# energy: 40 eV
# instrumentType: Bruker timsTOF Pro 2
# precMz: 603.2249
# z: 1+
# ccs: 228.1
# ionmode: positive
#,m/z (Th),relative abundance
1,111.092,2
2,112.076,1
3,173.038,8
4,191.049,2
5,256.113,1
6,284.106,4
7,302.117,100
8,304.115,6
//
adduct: [2M+H]+
formula: C12H19N3O4S
fragments: 302.117 C12H20N3O4S+; 284.106 C12H18N3O3S+; 173.038 C6H9N2O2S+
groups: carboxylic acid, sulfonamide, pyrrolidine, pyrazole
smiles: Cc1nn(C)c(C)c1S(=O)(=O)N1CC(C)C(C(=O)O)C1
